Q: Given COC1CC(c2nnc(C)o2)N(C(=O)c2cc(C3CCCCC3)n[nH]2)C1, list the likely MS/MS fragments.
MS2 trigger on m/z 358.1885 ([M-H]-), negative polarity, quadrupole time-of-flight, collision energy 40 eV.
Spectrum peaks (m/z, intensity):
> 65.0136,80 [C3HN2-]
> 92.0324,53
> 117.0447,36 [C7H5N2-]
> 150.0677,21 [C7H8N3O-]
> 217.1019,5
> 240.1168,100
Collision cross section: 205.7
